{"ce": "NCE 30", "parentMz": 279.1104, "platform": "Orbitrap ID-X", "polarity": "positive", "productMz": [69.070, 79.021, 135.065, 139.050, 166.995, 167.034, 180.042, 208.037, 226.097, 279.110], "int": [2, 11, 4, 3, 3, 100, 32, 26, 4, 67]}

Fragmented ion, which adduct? [M+Na]+
Computed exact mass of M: 256.1212
Chemical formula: C15H16N2O2
Which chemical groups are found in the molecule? amide, benzene ring, pyridine
Annotation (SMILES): CC1CN(C(=O)COc2cccc3cccnc23)C1
